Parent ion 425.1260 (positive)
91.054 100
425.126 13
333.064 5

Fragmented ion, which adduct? [M+H]+. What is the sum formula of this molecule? C23H21ClN2O4. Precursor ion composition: C23H22ClN2O4+. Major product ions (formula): 333.064 C16H14ClN2O4+, 91.054 C7H7+. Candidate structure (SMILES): O=C(c1cc(=O)c(OCc2ccccc2)co1)N1CCN(c2cccc(Cl)c2)CC1. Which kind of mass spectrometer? Orbitrap ID-X. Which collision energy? NCE 15%.
